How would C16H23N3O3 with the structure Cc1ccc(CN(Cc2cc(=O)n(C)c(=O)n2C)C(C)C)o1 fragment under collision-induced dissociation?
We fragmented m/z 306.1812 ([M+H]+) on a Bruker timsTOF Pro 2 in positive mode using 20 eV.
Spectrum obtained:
{95.0491|1.000 152.1060|0.021 153.0684|0.030 166.1257|0.088 180.0746|0.037 181.0862|0.052 195.0931|0.031 212.1414|0.123 224.1396|0.372 236.1391|0.106 306.1800|0.450}
